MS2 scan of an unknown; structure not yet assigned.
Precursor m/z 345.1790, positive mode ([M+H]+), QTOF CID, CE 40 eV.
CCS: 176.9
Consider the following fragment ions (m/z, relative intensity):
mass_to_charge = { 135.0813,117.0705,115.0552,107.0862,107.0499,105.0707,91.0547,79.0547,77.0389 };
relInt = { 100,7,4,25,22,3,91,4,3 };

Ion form [M+H]+; neutral M computed as 345.1790 - 1.0073 = 344.1717.
10 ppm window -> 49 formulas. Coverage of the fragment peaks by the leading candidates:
C18H27F2O2P +0.1 ppm, 100%
C17H23F3N2O2 +1.6 ppm, 100%
C15H20N8O2 +2.3 ppm, 100%
C19H24N2O4 -5.5 ppm, 100%
The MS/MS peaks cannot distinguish C17H23F3N2O2 from C15H20N8O2. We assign C17H23F3N2O2 (+1.6 ppm error, RDBE 6).
The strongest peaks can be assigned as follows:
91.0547 C7H7+, loss of C10H17F3N2O2; benzyl/tropylium
79.0547 C6H7+, loss of C11H17F3N2O2
Which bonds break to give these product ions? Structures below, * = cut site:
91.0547 *Cc1ccccc1*
79.0547 *c1ccccc1*
It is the C17H23F3N2O2 compound drawn as CCOc1ccccc1CNC1CCC(C(F)(F)F)N(C(C)=O)C1.
